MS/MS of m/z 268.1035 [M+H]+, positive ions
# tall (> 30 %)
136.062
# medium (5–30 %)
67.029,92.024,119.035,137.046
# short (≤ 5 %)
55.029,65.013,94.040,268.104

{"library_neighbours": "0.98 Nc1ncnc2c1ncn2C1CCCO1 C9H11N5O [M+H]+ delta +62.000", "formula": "C10H13N5O4", "diagnostic_ions": "136.062 = protonated adenine", "class": "Nucleosides, nucleotides, and analogues > Purine nucleosides", "smiles": "Nc1ncnc2c1ncn2C1OC(CO)C(O)C1O", "instrument": "Orbitrap ID-X, MSn scans merged into one pseudo-MS2", "collision_energy": "stepped or merged NCE 20/30/40/60"}
